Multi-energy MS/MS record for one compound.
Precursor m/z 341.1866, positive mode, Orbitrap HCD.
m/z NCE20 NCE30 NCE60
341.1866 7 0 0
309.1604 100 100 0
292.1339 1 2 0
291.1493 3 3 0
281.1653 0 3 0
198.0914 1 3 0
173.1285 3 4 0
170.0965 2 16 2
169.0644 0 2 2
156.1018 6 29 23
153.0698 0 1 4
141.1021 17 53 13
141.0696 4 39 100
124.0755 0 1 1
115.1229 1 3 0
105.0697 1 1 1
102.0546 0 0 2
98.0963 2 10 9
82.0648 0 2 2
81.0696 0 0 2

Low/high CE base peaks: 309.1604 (C19H21N2O2+) / 141.0696 (C11H9+).
1. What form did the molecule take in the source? [M+H]+
2. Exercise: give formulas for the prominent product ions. 309.1604 C19H21N2O2+; 170.0965 C12H12N+; 156.1018 C8H14NO2+; 141.1021 C7H13N2O+; 141.0696 C11H9+
3. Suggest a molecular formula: C20H24N2O3
4. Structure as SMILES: COC(=O)N1CCC(CNC(=O)Cc2cccc3ccccc23)CC1
